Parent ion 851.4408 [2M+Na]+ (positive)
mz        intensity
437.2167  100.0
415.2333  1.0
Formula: C22H30N4O4
Instrument: Bruker timsTOF Pro 2
Collision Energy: 40 eV
Ccs: 281.6
